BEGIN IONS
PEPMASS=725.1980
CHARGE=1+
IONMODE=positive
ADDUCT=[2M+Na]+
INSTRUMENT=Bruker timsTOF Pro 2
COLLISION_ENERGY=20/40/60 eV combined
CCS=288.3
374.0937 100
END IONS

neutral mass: 351.1041
formula: C19H17N3O2S
